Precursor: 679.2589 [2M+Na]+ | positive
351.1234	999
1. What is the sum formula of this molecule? C17H17FN4O2
2. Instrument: Bruker timsTOF Pro 2
3. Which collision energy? 20 eV
4. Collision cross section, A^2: 243.3
